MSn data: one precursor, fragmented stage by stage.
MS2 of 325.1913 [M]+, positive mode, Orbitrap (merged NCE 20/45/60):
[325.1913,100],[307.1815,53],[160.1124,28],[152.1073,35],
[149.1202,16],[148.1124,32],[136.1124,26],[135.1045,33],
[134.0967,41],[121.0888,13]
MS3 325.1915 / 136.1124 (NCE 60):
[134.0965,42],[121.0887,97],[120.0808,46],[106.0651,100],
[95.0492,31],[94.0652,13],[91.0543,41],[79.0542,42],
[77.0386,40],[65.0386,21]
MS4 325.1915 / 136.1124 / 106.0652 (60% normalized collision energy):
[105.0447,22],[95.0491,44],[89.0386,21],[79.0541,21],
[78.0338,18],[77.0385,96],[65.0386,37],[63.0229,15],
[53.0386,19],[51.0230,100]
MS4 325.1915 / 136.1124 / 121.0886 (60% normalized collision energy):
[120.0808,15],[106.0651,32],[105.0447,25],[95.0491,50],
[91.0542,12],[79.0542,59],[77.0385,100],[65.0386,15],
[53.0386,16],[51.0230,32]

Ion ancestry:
C20H25N2O2+, minus C11H11NO2 gives C9H14N+, minus C2H6 gives C7H8N+
C20H25N2O2+, minus C11H11NO2 gives C9H14N+, minus CH3 gives C8H11N+
Which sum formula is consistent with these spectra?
C20H25N2O2+
Class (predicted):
Macroline alkaloids
Best-matching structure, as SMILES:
CC=C1C[N+]2(C)C3CC1C(CO)C2Cc1c3[nH]c2ccc(O)cc12
Compound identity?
Spegatrine
Genus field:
Rauvolfia
